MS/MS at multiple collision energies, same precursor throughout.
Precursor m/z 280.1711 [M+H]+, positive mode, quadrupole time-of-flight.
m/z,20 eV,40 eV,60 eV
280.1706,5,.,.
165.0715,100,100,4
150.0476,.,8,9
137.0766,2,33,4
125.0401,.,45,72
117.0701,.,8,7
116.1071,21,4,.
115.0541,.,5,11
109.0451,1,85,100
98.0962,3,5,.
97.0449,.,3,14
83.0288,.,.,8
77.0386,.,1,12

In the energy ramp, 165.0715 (C10H10FO+) starts as the base peak and 109.0451 (C7H6F+) ends as it.
Fragments: 165.0715 C10H10FO+; 137.0766 C9H10F+; 125.0401 C7H6FO+; 116.1071 C6H14NO+; 115.0541 C9H7+; 109.0451 C7H6F+; 97.0449 C6H6F+; 77.0386 C6H5+
Formula: C16H22FNO2
Smiles: OC1CCCC1CNC1CCCOc2cc(F)ccc21
